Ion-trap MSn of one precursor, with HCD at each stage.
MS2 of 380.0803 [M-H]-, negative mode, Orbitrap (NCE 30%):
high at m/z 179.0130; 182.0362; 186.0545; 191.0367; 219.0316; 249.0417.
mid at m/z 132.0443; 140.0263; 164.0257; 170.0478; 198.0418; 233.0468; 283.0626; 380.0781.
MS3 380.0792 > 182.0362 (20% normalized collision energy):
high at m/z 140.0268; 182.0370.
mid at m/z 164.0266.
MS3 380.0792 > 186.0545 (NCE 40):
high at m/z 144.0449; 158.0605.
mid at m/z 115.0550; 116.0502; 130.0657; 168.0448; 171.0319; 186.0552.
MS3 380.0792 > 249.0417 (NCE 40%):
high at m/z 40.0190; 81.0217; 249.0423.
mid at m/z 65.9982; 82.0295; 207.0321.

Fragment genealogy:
C20H15ClN3O3- -(C10H11ClO2)-> C10H4N3O-
C20H15ClN3O3- -(C8H5NO)-> C12H10ClN2O2-
Formula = C20H16ClN3O3
Name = 3-acetyl-1-(3-chloro-2-methylphenyl)-5-phenyl-3a,6a-dihydropyrrolo[3,4-c]pyrazole-4,6(1H,5H)-dione
Smiles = Cc1c(Cl)cccc1N1N=C(C(C)=O)C2C(=O)N(c3ccccc3)C(=O)C21
